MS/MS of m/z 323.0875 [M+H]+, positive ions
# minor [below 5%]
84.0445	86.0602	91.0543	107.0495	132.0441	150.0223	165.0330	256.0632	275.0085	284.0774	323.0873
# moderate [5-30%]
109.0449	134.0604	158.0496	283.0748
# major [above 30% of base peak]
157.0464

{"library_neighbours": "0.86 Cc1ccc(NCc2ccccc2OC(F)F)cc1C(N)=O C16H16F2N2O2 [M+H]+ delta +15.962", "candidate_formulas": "C12H16F2N2O4S (+1.1 ppm), C8H21ClFN4O2PS (+2.1 ppm), C16H19O3PS (+3.0 ppm), C18H11F5 (+6.6 ppm), C9H16Cl2N8O (-6.8 ppm); 87 CHNOPSFCl formulas within 10 ppm", "formula": "C12H16F2N2O4S", "fragments": "283.0748 C12H15N2O4S+, 157.0464 C8H7F2O+, 150.0223 C4H8NO3S+, 134.0604 C8H8NO+, 109.0449 C7H6F+, 107.0495 C7H7O+", "smiles": "O=S(=O)(NCc1ccccc1OC(F)F)N1CCOCC1", "name": "N-{[2-(difluoromethoxy)phenyl]methyl}morpholine-4-sulfonamide", "instrument": "Bruker timsTOF Pro 2", "collision_energy": "20 eV", "ccs": "157.5"}
